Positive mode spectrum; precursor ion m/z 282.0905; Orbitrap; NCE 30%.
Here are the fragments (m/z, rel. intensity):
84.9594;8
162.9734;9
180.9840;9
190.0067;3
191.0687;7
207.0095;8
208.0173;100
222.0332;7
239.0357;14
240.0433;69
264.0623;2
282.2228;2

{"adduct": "[M+H]+", "neutral_mass": "281.0834", "precursor_ion": "C12H16N3O3S+", "formula": "C12H15N3O3S", "rdbe": "7", "class": "Benzimidazoles", "groups": "methoxy, carbamate, benzene ring, imidazole", "name": "Ricobendazole", "smiles": "CCC[S+]([O-])c1ccc2nc(NC(=O)OC)[nH]c2c1", "reported_from": "Penicillium solitum"}
